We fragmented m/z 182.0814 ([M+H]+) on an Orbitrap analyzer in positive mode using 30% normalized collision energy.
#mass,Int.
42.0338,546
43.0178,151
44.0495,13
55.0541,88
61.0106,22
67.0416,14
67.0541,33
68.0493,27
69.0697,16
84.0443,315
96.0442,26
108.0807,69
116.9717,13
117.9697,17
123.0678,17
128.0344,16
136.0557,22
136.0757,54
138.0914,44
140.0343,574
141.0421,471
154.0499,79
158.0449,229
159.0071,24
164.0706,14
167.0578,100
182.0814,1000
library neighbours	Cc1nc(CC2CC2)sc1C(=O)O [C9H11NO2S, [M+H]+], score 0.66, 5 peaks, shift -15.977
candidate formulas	C9H11NO3 (+1.3 ppm), C7H13F2NS (+2.5 ppm)
formula	C9H11NO3
precursor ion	C9H12NO3+
fragments	167.0578 C8H9NO3+, 154.0499 C7H8NO3+, 141.0421 C6H7NO3+, 140.0343 C6H6NO3+, 136.0757 C8H10NO+, 108.0807 C7H10N+, 84.0443 C4H6NO+, 55.0541 C4H7+
groups	carboxylic acid
smiles	Cc1nc(CC2CC2)oc1C(=O)O
